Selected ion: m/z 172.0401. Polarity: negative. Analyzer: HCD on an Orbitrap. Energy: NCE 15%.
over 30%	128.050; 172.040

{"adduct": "[M-H]-", "formula": "C10H7NO2", "fragments": "128.050 C9H6N-", "smiles": "O=C(O)c1cnc2ccccc2c1", "name": "Quinoline-3-carboxylic acid", "reported_from": "Portulaca oleracea"}
